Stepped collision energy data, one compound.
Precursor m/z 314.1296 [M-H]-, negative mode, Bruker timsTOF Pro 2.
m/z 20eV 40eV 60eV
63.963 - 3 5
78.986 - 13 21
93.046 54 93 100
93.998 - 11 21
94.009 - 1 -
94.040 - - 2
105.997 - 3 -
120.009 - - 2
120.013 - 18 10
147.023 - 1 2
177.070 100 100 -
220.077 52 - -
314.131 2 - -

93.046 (C5H5N2-) becomes the base peak at high energy, while 177.070 (C6H13N2O2S-) holds that role at low energy.
FRAGMENTS: 220.077 C7H14N3O3S-, 177.070 C6H13N2O2S-, 120.013 C3H6NO2S-, 93.998 CH4NO2S-, 93.046 C5H5N2-, 78.986 CH3O2S-
FORMULA: C12H21N5O3S
SMILES: C1CN(C(=O)NC(C)c2cn[nH]c2)CCCN1S(C)(=O)=O
NAME: 4-methanesulfonyl-N-[1-(1H-pyrazol-4-yl)ethyl]-1,4-diazepane-1-carboxamide
